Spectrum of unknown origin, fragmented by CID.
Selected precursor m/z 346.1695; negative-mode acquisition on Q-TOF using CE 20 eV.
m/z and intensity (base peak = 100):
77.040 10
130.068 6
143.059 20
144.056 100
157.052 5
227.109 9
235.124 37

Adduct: [M-H]-
Formula: C20H21N5O
Smiles: CC(c1cccnc1)N(C(=O)Cn1cc(-c2ccccc2)nn1)C1CC1
